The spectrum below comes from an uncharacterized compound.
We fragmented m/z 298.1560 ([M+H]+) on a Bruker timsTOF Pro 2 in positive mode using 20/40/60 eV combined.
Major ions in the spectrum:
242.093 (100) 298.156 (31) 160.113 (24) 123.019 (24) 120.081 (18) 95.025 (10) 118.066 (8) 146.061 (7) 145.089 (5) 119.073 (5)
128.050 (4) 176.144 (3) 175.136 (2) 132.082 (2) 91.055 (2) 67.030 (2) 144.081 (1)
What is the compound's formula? C17H19N3O2. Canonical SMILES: O=c1ccc(C(=O)N2CCc3cc(C(C)(C)C)ccc32)n[nH]1.
